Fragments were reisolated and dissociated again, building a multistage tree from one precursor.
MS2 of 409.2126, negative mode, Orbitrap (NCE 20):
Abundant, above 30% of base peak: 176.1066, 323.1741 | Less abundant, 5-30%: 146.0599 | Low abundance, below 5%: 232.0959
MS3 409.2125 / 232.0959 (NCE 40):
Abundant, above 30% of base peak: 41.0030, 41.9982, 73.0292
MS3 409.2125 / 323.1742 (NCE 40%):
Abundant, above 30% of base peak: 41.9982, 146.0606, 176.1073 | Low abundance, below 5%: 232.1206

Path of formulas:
C24H29N2O4-, minus C4H6O2 gives C20H23N2O2-
ADDUCT: [M-H]-
FORMULA: C24H30N2O4
SMILES: N(CCC(=O)OC)C(=O)C(Cc1ccccc1)NC(=O)c1ccc(C(C)(C)C)cc1
